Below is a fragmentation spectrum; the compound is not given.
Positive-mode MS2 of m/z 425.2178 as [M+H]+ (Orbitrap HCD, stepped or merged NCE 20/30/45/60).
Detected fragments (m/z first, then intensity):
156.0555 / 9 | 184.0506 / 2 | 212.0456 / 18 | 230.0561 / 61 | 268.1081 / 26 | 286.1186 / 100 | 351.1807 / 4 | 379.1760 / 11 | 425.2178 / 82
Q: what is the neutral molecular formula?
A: C23H28N4O4
Q: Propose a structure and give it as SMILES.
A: CCOC(=O)C1CCCN(C(=O)c2cc3c(=O)n(CC(C)C)c4ccccc4n3n2)C1
Q: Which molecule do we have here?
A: ETHYL 1-[5-(2-METHYLPROPYL)-4-OXO-4H,5H-PYRAZOLO[1,5-A]QUINOXALINE-2-CARBONYL]PIPERIDINE-3-CARBOXYLATE
